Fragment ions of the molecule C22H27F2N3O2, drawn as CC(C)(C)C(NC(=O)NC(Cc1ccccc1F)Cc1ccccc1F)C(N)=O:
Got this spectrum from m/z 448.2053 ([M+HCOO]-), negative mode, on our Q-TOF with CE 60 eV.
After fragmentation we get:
98.011 : 63 (C3H2N2O2-)
109.046 : 28 (C7H6F-)
129.103 : 999 (C6H13N2O-)
155.082 : 83 (C7H11N2O2-)
